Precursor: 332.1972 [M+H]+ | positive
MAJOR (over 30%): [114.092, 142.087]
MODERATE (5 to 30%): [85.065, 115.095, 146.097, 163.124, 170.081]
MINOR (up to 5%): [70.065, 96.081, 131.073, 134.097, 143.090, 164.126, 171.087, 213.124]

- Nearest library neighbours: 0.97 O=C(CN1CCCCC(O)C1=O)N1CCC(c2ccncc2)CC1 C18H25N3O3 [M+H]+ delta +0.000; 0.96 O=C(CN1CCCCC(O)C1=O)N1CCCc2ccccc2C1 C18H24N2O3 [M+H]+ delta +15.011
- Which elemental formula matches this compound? C18H25N3O3
- Which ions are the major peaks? 170.081 C8H12NO3+, 163.124 C10H15N2+, 146.097 C10H12N+, 142.087 C7H12NO2+, 114.092 C6H12NO+, 85.065 C5H9O+, 70.065 C4H8N+
- Identify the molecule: 3-hydroxy-1-[2-(1-methyl-2,3,4,5-tetrahydro-1H-1,4-benzodiazepin-4-yl)-2-oxoethyl]azepan-2-one
- Connectivity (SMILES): CN1CCN(C(=O)CN2CCCCC(O)C2=O)Cc2ccccc21
- Which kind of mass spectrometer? Bruker timsTOF Pro 2
- CE: 40 eV
- Collision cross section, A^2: 172.9
